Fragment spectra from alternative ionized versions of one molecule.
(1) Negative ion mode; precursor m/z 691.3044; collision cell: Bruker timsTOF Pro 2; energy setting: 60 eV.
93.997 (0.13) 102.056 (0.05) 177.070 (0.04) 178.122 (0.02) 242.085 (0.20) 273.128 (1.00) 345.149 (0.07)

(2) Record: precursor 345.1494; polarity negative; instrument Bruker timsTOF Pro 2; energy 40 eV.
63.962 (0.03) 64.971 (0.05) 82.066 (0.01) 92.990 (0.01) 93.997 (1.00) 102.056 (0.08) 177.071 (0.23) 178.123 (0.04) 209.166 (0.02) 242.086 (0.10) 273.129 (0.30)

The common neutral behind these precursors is 346.1558 from 691.3044 as [2M-H]-; 346.1567 from 345.1494 as [M-H]-.
Neutral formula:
C15H26N2O5S
Which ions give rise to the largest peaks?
from the [2M-H]- precursor, 345.149 C15H25N2O5S-; 273.128 C12H21N2O3S-; 242.085 C11H16NO3S-; 102.056 C4H8NO2-; 93.997 CH4NO2S-
Propose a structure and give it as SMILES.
CN(CCC(=O)O)S(=O)(=O)C1CCCN(C(=O)C2CCCC2)C1
